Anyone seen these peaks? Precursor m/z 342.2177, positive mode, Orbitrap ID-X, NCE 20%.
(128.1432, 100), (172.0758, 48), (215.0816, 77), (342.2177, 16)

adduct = [M+H]+
candidate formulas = C20H27N3O2 (+0.3 ppm), C15H28ClN7 (+2.8 ppm), C15H27F4N3O (+4.1 ppm), C18H32NO3P (-4.6 ppm); 14 CHNOPSFCl formulas within 5 ppm
formula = C20H27N3O2
rdbe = 9
smiles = CC(C)C1CCCN(C(=O)NCc2cc3ccccc3n(C)c2=O)C1
